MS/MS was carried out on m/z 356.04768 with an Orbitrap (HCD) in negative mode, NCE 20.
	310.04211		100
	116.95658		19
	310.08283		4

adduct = [M+HCOO]-
neutral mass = 311.0495
formula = C13H14ClN3O2S
neutral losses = CH2O2 (formic acid from the adduct) to 310.04211
smiles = O=C(Nc1cnn(CC2CCCO2)c1)c1ccc(Cl)s1
